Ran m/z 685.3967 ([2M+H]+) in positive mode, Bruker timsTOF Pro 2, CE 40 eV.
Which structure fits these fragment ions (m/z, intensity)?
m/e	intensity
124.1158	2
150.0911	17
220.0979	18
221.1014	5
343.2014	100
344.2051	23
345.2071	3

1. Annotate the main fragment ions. 343.2014 C20H27N2O3+, 220.0979 C12H14NO3+, 150.0911 C9H12NO+
2. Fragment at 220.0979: C12H14NO3+
3. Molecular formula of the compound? C20H26N2O3
4. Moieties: amide; alcohol; methoxy; benzene ring; pyrrolidine
5. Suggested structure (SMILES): CCn1c(C)cc(C(=O)N2CC(O)CC2c2cccc(OC)c2)c1C
